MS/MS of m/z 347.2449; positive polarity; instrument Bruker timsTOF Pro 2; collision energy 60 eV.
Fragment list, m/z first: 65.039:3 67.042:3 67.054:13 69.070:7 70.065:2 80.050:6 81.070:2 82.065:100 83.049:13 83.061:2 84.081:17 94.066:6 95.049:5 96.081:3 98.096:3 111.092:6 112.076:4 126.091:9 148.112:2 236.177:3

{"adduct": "[M+H]+", "formula": "C19H30N4O2", "smiles": "NC1CCCC1C(=O)N1CCC(Cc2nc(C3CCCC3)no2)CC1"}
